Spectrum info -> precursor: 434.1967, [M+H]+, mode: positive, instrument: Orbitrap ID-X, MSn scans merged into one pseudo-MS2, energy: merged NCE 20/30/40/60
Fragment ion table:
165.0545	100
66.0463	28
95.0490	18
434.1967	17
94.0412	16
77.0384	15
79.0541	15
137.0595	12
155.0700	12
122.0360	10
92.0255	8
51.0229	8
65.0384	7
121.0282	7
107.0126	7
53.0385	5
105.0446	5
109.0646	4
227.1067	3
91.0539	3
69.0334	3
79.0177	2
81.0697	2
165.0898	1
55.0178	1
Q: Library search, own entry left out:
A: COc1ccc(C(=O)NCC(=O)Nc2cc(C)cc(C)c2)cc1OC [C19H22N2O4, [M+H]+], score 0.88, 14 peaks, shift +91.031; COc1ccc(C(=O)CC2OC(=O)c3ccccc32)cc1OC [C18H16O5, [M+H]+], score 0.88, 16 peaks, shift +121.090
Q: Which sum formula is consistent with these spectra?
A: C26H27NO5
Q: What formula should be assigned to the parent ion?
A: C26H28NO5+
Q: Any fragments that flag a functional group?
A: 91.0539 = benzyl/tropylium, 77.0384 = phenyl
Q: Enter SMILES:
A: COc1ccc(C(=O)N2CCc3cc(OC)c(OC)cc3C2c2ccccc2)cc1OC
